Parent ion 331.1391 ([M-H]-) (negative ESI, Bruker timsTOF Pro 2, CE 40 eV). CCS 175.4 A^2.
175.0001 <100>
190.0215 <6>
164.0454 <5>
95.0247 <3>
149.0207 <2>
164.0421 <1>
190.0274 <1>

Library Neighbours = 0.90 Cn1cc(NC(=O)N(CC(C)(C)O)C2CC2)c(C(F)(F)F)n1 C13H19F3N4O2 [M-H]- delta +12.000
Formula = C14H19F3N4O2
Precursor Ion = C14H18F3N4O2-
Smiles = Cn1cc(NC(=O)N2CCOCC2CC2CC2)c(C(F)(F)F)n1
